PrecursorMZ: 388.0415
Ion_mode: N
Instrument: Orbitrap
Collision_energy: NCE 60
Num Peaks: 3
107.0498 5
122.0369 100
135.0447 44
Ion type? [M-H]-
Which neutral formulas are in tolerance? C19H16ClNO4S (-0.2 ppm), C23H10F3NS (+0.4 ppm), C16H18F2NO2PS2 (+0.8 ppm), C20H11F4NOS (-2.5 ppm), C10H16ClF4NO8 (-3.3 ppm); 93 CHNOPSFCl formulas within 5 ppm
What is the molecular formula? C19H16ClNO4S
Fragment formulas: 135.0447 C8H7O2-, 107.0498 C7H7O-
Connectivity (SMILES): c1(-c2csc(COc3ccc(OCC(=O)O)c(C)c3)n2)ccccc1Cl
